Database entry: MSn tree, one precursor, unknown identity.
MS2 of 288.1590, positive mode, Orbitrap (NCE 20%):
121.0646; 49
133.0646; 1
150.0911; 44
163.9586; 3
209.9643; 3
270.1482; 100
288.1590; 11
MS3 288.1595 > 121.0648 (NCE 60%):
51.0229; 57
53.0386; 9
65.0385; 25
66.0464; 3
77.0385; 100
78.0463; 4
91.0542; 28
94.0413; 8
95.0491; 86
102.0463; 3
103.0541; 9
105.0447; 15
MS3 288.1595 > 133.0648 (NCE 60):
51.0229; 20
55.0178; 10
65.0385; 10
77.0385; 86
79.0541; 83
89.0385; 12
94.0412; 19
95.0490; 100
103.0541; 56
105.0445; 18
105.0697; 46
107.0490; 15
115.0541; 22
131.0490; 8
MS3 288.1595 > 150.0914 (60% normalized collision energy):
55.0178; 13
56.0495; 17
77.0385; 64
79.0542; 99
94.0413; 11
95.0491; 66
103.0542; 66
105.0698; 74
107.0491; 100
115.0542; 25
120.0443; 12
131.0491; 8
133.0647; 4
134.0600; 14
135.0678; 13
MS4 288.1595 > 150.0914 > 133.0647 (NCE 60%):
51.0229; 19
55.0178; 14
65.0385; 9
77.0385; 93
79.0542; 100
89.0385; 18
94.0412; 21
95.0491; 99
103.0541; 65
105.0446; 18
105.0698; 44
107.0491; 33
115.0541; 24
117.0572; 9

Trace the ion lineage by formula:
C17H22NO3+ -(C9H13NO2)-> C8H9O+
C17H22NO3+ -(C8H13NO2)-> C9H9O+
C17H22NO3+ -(C8H10O2)-> C9H12NO+ -(H3N)-> C9H9O+
Adduct	[M+H]+
Formula	C17H21NO3
Name	ritodrine
Smiles	CC(NCCc1ccc(O)cc1)C(O)c1ccc(O)cc1
